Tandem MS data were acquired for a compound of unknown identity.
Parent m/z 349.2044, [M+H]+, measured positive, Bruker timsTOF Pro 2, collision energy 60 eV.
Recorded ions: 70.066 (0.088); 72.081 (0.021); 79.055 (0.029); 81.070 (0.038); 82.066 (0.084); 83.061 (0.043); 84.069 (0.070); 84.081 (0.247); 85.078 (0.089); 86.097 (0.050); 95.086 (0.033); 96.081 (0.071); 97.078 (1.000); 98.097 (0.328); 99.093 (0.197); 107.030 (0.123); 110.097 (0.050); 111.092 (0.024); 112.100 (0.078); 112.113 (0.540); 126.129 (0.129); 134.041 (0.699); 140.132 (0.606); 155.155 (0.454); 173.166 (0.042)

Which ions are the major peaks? 155.155 C9H19N2+, 140.132 C8H16N2+, 134.041 C8H5FN+, 112.113 C7H14N+, 97.078 C5H9N2+
What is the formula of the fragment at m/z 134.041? C8H5FN+
Molecular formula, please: C18H25FN4O2
Inferred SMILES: c1(C#N)ccc(F)c(CNC(=O)N2CCN(CC(C)(C)O)CC2C)c1
